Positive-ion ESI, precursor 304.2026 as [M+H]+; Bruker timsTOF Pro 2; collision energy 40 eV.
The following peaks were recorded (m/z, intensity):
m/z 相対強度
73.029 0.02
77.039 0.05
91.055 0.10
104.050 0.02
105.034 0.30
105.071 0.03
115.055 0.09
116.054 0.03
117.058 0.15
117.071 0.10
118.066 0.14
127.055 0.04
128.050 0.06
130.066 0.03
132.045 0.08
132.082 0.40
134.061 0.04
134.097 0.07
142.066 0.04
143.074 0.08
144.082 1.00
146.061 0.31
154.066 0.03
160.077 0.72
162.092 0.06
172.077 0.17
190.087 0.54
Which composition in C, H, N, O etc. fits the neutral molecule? C17H25N3O2. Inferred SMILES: CNC1CCCN(C(=O)c2ccccc2N2CCOCC2)C1. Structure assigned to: N-methyl-1-[2-(morpholin-4-yl)benzoyl]piperidin-3-amine.
